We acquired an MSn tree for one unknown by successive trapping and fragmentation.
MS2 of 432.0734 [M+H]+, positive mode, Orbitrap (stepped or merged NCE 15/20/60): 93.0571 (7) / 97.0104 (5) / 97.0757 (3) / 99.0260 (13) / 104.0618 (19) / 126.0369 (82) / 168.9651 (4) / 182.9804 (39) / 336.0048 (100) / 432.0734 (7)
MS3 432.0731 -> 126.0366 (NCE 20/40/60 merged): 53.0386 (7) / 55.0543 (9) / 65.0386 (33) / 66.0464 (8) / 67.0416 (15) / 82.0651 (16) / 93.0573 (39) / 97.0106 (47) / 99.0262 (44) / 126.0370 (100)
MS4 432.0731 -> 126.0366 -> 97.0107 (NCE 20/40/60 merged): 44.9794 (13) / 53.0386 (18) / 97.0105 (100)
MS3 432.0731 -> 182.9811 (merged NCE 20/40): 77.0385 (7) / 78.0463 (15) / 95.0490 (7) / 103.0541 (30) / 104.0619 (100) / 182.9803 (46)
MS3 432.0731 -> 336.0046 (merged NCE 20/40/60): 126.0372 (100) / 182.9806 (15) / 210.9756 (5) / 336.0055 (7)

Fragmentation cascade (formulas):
C20H23BrN3OS+ -(C14H15BrN2O)-> C6H8NS+ -(CH3N)-> C5H5S+
C20H23BrN3OS+ -(C12H15N3OS)-> C8H8Br+
C20H23BrN3OS+ -(C5H8N2)-> C15H15BrNOS+
FORMULA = C20H22BrN3OS
SMILES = Cc1cc(C)n(C(CNC(=O)CCc2ccccc2Br)c2cccs2)n1
